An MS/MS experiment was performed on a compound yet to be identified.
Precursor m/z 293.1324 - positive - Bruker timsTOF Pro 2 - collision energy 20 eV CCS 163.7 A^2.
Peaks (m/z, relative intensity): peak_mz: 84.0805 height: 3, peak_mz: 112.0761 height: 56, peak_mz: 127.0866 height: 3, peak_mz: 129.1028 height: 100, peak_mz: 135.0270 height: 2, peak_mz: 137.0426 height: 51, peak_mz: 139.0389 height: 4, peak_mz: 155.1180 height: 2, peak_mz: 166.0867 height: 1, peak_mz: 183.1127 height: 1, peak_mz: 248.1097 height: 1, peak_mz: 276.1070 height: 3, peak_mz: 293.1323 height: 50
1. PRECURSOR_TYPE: [M+H]+
2. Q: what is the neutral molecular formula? C15H20N2O2S
3. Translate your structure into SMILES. NC(=O)C1CCN(C(=O)C(C)Sc2ccccc2)CC1
